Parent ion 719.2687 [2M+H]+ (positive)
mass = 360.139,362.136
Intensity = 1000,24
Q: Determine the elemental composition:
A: C18H21N3O3S
Q: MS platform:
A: Bruker timsTOF Pro 2
Q: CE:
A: 20 eV
Q: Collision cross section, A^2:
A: 262.0
